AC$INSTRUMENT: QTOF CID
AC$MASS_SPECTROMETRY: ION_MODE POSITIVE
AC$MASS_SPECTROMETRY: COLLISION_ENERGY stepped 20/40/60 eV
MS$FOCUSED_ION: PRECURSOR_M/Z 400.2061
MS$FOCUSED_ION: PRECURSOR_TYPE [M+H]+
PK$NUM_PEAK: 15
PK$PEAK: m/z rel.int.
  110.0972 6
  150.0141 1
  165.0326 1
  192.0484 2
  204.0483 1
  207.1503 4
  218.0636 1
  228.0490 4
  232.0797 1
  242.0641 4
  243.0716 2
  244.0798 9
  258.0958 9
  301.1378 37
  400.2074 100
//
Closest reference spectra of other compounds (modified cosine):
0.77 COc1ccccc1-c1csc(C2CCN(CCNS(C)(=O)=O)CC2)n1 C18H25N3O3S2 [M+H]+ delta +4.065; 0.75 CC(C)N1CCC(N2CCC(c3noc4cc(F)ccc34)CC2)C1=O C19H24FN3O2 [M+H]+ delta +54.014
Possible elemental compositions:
C22H29N3O2S (+1.9 ppm), C17H30ClN7S (+4.1 ppm), C23H30NO3P (+6.2 ppm), C18H25N9S (+8.7 ppm), C14H28F3N7OS (-10.0 ppm); 77 CHNOPSFCl formulas within 10 ppm
Which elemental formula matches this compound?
C22H29N3O2S
Structure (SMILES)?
COc1ccccc1-c1csc(C2CCN(C3CCN(C(C)C)C3=O)CC2)n1
